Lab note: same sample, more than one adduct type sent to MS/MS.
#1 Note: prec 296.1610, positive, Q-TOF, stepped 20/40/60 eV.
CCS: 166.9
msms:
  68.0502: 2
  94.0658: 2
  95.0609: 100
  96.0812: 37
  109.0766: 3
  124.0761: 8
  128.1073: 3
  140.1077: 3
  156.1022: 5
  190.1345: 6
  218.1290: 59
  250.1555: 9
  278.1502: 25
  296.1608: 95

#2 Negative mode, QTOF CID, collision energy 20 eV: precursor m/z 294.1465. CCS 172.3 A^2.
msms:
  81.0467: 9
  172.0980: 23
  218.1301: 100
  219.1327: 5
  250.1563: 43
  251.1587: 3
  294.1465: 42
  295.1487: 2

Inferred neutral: 295.1537 from 296.1610 as [M+H]+; 295.1538 from 294.1465 as [M-H]-
Q: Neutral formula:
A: C14H21N3O4
Q: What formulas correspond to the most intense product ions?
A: from the [M-H]- precursor, 250.1563 C13H20N3O2-, 218.1301 C12H16N3O-, 172.0980 C8H14NO3-, 81.0467 C4H5N2-
Q: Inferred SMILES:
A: COCC1(C(=O)O)CCCN(C(=O)Cn2cc(C)cn2)C1
